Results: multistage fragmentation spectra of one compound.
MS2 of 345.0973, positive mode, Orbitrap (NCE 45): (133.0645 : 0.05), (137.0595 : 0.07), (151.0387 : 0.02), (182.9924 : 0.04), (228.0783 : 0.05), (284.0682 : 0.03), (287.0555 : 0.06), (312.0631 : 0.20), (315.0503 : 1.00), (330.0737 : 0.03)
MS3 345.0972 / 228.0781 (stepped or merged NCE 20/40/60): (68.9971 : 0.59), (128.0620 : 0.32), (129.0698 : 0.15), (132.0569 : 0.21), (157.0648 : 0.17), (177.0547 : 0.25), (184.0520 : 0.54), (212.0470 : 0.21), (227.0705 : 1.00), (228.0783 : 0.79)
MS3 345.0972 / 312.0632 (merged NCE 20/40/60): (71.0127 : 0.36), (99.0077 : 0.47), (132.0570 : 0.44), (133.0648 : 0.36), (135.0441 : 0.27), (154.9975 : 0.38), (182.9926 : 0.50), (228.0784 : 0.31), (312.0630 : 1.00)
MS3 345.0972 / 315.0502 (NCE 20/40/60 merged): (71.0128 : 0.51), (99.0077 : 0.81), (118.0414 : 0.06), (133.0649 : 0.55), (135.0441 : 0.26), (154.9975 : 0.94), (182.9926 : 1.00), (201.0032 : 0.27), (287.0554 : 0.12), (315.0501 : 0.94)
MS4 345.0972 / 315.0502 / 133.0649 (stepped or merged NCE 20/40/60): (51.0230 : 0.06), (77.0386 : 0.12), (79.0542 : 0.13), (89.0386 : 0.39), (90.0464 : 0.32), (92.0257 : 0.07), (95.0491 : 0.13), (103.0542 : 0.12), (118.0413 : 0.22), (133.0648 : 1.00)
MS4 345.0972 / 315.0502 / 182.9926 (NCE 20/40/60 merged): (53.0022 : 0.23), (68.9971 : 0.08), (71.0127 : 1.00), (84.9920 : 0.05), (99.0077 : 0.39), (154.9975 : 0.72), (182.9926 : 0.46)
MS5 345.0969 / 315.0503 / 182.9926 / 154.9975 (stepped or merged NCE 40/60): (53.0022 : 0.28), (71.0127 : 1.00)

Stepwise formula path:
C18H17O7+, minus CH5O gives C17H12O6+
C18H17O7+, minus C2H6 gives C16H11O7+
adduct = [M+H]+
formula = C18H16O7
class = Flavonoids / O-methylated flavonoids
name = Nevadensin
smiles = COc1ccc(-c2cc(=O)c3c(O)c(OC)c(O)c(OC)c3o2)cc1
reported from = Mentha x piperita, Limnophila geoffrayi, Ocimum americanum and others
